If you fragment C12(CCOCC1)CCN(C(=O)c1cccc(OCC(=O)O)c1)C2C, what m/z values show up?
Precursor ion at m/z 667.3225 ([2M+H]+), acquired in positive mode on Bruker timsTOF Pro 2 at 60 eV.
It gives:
- S (over 30%): 334.1658 [C18H24NO5+]
- M (5 to 30%): 179.0349 [C9H7O4+]
Collision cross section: 251.2
